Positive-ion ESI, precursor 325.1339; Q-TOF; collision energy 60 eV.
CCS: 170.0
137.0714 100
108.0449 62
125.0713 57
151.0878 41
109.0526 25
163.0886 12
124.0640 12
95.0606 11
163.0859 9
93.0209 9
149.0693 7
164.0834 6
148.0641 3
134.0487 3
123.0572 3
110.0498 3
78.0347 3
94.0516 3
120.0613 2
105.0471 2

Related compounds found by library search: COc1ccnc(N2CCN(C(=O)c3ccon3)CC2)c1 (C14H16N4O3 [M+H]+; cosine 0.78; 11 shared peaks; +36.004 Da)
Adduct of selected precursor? [M+H]+
Candidate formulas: C14H20N4O3S (+3.1 ppm), C12H17FN8S (-4.5 ppm), C11H18F2N4O5 (+6.5 ppm), C16H21ClN2O3 (+7.9 ppm); 49 CHNOPSFCl formulas within 10 ppm
Which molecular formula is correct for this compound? C14H20N4O3S
Formula, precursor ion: C14H21N4O3S+
Best-matching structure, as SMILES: C(C#N)CCS(=O)(=O)N1CCN(c2cc(OC)ccn2)CC1
Give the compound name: 4-{[4-(4-methoxypyridin-2-yl)piperazin-1-yl]sulfonyl}butanenitrile
